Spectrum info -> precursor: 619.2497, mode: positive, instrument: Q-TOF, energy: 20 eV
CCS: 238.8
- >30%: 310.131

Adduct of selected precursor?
[2M+H]+
Mass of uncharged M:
309.1226
Give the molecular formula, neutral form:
C16H15N5O2
Assign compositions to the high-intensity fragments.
310.131 C16H16N5O2+
